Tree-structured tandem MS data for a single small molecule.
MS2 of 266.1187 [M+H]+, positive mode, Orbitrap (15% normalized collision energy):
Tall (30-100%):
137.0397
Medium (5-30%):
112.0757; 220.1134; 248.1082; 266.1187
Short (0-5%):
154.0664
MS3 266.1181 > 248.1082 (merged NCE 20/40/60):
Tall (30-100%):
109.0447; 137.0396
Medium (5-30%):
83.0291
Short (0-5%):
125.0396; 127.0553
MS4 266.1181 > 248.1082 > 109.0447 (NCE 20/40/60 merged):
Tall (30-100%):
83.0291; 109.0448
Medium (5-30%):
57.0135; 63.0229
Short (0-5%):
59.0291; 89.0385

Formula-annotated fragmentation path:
C14H17FNO3+ -(H2O)-> C14H15FNO2+ -(C7H9NO2)-> C7H6F+
{"formula": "C14H16FNO3", "smiles": "C1(NC(=O)c2cc(F)ccc2C)CCC(C(=O)O)C1"}
